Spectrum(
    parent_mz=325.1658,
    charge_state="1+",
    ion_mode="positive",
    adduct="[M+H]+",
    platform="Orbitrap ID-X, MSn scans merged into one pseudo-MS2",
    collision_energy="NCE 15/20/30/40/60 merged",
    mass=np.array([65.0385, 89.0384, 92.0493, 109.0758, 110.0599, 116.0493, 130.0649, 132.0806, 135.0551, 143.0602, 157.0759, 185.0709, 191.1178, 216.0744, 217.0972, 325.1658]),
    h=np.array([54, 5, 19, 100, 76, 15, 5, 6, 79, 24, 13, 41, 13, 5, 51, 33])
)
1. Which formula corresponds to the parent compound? C18H20N4O2
2. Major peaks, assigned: 217.0972 C12H13N2O2+, 191.1178 C11H15N2O+, 185.0709 C11H9N2O+, 143.0602 C9H7N2+, 135.0551 C7H7N2O+, 116.0493 C8H6N+, 109.0758 C6H9N2+, 92.0493 C6H6N+
3. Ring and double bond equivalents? 11
4. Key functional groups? methoxy, urea, benzene ring, pyridine, indole
5. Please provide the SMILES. COCCn1cc(NC(=O)NCc2ccccn2)c2ccccc21
